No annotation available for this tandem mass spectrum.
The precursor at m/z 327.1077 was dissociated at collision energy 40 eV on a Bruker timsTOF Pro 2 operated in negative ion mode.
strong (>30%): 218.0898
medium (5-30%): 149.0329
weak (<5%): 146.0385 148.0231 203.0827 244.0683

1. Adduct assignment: [M-H]-
2. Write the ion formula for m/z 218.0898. C9H11F3N3-
3. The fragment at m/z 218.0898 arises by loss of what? C5H3NO2
4. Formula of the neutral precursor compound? C14H15F3N4O2
5. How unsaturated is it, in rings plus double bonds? 8
6. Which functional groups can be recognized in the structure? amide, piperidine, pyrazole, trifluoromethyl
7. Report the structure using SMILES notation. Cc1ncoc1C(=O)N1CCCC(c2cc(C(F)(F)F)[nH]n2)C1
